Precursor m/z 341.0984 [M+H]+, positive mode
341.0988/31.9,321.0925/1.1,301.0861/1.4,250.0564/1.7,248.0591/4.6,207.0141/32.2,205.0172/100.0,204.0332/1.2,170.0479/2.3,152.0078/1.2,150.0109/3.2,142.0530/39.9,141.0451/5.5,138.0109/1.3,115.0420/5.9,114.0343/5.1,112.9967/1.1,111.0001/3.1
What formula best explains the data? C15H15ClF2N4O
What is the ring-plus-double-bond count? 9
Molecular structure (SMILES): O=C(c1ccn(-c2ccccc2Cl)n1)N1CCNCC1C(F)F
Which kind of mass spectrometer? Bruker timsTOF Pro 2
Which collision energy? stepped 20/40/60 eV
Collision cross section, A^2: 173.9
